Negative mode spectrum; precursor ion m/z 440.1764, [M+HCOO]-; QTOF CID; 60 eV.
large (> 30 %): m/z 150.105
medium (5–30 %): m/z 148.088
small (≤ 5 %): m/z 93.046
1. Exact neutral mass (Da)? 395.1780
2. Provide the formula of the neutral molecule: C21H25N5OS
3. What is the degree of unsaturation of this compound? 12
4. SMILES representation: Cc1nc(-c2ccccc2)sc1C(C)NC(=O)N1CCC(c2ccn[nH]2)CC1
